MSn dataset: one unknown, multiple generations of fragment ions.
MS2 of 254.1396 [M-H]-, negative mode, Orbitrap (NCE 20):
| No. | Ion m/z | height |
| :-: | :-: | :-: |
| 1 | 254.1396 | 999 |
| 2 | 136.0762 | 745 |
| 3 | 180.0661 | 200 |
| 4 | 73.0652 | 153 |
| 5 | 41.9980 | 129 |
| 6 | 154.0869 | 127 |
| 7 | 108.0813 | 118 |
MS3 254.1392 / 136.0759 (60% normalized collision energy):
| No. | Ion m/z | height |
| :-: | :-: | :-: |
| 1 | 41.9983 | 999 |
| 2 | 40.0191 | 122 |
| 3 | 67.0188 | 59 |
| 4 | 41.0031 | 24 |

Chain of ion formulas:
C13H20NO4-, minus C5H10O3 gives C8H10NO-
- Best-fit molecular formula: C13H21NO4
- Please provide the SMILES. CC(C)(C)OC(=O)N1CCCC1(CC=C)C(=O)O
